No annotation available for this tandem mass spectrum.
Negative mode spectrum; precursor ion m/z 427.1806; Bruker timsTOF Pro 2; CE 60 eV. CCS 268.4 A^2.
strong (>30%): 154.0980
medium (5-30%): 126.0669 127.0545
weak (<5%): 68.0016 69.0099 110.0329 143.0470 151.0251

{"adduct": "[M-H]-", "precursor_ion": "C22H27N4O3S-", "formula": "C22H28N4O3S", "smiles": "CCN(CC)Cc1nc(C2(NS(=O)(=O)c3cccc4ccccc34)CCCC2)no1"}
